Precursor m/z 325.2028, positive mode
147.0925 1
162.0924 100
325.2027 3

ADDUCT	[M+H]+
NEUTRAL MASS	324.1950
CANDIDATE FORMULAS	C19H24N4O (+1.6 ppm), C18H29ClN2O (-4.1 ppm), C13H26F2N4O3 (-5.5 ppm), C14H30FN2O3P (-7.0 ppm), C16H34ClO2P (-9.2 ppm); 25 CHNOPSFCl formulas within 10 ppm
FORMULA	C19H24N4O
FRAGMENTS	162.0924 C10H12NO+
SMILES	Cc1ccnc(C(NC(=O)c2cc(C)n(C3CC3)c2C)C2CC2)n1
NAME	1-cyclopropyl-N-[cyclopropyl(4-methylpyrimidin-2-yl)methyl]-2,5-dimethyl-1H-pyrrole-3-carboxamide
INSTRUMENT	Bruker timsTOF Pro 2
COLLISION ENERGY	20 eV
CCS	182.8
